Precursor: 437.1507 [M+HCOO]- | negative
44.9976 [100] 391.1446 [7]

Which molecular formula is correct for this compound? C18H24N4O4S
Ring/double-bond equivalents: 9
What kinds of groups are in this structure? amide; methoxy; sulfonamide; benzene ring; piperidine; imidazole
What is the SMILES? COc1cccc(CNC(=O)C2CCN(S(=O)(=O)c3cn(C)cn3)CC2)c1
Compound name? N-[(3-METHOXYPHENYL)METHYL]-1-[(1-METHYL-1H-IMIDAZOL-4-YL)SULFONYL]PIPERIDINE-4-CARBOXAMIDE
Which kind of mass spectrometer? Orbitrap ID-X
Which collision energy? NCE 20
